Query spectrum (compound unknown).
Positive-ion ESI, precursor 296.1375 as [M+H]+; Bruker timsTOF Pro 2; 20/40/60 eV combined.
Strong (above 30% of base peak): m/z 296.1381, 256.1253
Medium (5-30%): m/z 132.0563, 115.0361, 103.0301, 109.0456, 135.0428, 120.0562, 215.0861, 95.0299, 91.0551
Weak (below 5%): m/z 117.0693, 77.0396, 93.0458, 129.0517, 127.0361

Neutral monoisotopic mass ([M+H]+): 296.1375 - 1.0073 = 295.1302 Da
Formula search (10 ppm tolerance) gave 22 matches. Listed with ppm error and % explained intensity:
C10H14FN9O -1.1 ppm, 43%
C12H17F4N3O -1.9 ppm, 32%
C15H16F3N3 +2.0 ppm, 50%
C8H19FN7O2P -6.7 ppm, 37%
Second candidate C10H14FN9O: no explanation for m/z 215.0861. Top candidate C15H16F3N3: C12H10FN3+.
best_formula=C15H16F3N3 ppm_error=+2.0 rdbe=8
Assign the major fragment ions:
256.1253 C15H15FN3+, loss of F2H2
215.0861 C12H10FN3+, loss of C3H7F2
135.0428 C6H6F3+, loss of C9H11N3
132.0563 C7H6N3+, loss of C8H11F3
120.0562 C6H6N3+, loss of C9H11F3
115.0361 C6H5F2+, loss of C9H12FN3
109.0456 C7H6F+, loss of C8H11F2N3
103.0301 C6H3N2+, loss of C9H14F3N
95.0299 C6H4F+, loss of C9H13F2N3
Suggested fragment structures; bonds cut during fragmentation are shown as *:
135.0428 *C(C(F)(F)F)C1(*)CCC1
120.0562 *N(*)c1cccc(C#N)n1
103.0301 *c1cccc(C#N)n1
With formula C15H16F3N3, the structure that explains the spectrum is N#Cc1cccc(N2CCC(C(F)(F)F)C3(CCC3)C2)n1.
